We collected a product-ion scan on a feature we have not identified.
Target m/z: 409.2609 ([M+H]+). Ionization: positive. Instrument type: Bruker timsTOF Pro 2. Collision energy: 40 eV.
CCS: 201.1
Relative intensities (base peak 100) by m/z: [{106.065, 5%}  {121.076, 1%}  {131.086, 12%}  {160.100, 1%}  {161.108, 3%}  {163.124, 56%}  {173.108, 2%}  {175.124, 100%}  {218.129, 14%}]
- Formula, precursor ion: C24H33N4O2+
- Suggest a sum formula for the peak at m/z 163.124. C10H15N2+
- Give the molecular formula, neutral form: C24H32N4O2
- Number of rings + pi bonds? 11
- Report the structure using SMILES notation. Cc1ccc(CNC(=O)N2CCOC(CCc3ccccc3)C2)c(N2CCCC2)n1
